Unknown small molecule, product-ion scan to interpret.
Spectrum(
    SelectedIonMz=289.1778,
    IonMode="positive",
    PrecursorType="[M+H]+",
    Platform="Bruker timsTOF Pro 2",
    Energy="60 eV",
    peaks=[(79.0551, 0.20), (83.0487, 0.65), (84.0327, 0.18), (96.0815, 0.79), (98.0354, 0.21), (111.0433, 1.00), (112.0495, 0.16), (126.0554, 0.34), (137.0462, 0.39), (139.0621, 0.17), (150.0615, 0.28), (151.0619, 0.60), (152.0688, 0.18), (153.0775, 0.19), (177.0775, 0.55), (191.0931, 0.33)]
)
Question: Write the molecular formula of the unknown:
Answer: C14H20N6O
Question: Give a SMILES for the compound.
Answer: COc1c(N)ncnc1N1CCC(Cn2cccn2)CC1
